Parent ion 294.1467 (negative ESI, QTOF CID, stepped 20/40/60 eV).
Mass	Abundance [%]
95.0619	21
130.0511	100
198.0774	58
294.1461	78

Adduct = [M-H]-
Candidate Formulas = C7H18F5N7 (-1.4 ppm), C14H21N3O4 (+2.6 ppm), C9H19F2N7O2 (-9.7 ppm); 20 CHNOPSFCl formulas within 10 ppm
Formula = C14H21N3O4
Fragments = 198.0774 C9H12NO4-; 130.0511 C5H8NO3-; 95.0619 C5H7N2-
Smiles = Cc1cc(C)n(C(C)CC(=O)N2CCOC(C(=O)O)C2)n1
